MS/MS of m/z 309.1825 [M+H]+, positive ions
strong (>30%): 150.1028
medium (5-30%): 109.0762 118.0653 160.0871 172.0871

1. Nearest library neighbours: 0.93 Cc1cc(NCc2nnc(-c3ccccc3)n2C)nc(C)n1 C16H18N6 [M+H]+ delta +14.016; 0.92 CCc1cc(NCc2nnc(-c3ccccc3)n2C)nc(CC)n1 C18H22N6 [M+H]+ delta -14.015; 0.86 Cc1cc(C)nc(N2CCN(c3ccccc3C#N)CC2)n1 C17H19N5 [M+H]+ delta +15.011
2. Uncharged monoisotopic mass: 308.1749
3. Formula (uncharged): C17H20N6
4. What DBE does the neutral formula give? 11
5. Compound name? 2,5,6-trimethyl-N-[(4-methyl-5-phenyl-4H-1,2,4-triazol-3-yl)methyl]pyrimidin-4-amine
6. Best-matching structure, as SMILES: Cc1nc(C)c(C)c(NCc2nnc(-c3ccccc3)n2C)n1
7. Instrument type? Bruker timsTOF Pro 2
8. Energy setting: 40 eV
9. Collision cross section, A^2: 185.0
